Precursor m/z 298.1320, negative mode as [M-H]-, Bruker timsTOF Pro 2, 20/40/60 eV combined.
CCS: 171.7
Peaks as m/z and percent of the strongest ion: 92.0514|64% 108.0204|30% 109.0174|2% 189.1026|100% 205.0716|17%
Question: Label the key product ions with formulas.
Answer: 205.0716 C9H9N4O2-, 189.1026 C11H13N2O-, 108.0204 C4H2N3O-, 92.0514 C6H6N-
Question: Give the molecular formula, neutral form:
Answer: C15H17N5O2
Question: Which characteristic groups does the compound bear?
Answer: amide; urea; benzene ring; pyrrolidine; pyrazole
Question: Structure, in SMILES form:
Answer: c1ccccc1NC(=O)C1CCCN1C(=O)Nc1cn[nH]c1
